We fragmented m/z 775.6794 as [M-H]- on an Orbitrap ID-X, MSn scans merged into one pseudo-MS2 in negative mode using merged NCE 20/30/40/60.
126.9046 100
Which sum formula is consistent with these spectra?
C15H11I4NO4
Which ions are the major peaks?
126.9046 I-
Interpret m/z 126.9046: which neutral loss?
C15H10I3NO4
What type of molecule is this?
Organic acids and derivatives > Carboxylic acids and derivatives > Amino acids, peptides, and analogues
Library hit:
L-thyroxine
Propose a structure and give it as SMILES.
NC(Cc1cc(I)c(Oc2cc(I)c(O)c(I)c2)c(I)c1)C(=O)O
Which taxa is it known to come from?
Homo sapiens
